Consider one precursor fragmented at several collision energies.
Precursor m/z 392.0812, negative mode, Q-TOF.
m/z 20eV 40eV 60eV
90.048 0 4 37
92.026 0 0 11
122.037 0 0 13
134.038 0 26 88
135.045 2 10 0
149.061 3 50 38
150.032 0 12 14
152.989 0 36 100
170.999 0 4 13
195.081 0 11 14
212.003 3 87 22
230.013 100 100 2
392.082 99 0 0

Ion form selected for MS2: [M-H]-. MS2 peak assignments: 230.013 C8H8NO5S-; 212.003 C8H6NO4S-; 150.032 C8H6O3-; 149.061 C9H9O2-; 135.045 C8H7O2-; 134.038 C8H6O2-; 122.037 C7H6O2-; 92.026 C6H4O-. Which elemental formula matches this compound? C18H19NO7S. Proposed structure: COC(=O)c1ccc(OC)c(S(=O)(=O)NCCc2ccc(C(=O)O)cc2)c1.
